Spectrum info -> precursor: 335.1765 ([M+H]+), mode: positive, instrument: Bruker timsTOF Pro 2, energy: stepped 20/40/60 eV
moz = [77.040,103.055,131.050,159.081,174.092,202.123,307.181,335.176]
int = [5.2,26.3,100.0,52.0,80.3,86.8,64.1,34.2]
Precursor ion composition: C21H23N2O2+
Q: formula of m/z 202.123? C13H16NO+
Which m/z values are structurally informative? 77.040 = phenyl
What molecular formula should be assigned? C21H22N2O2
Propose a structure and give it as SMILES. O=C1NCCN(C(=O)c2ccc(C3CCC3)cc2)C1c1ccccc1
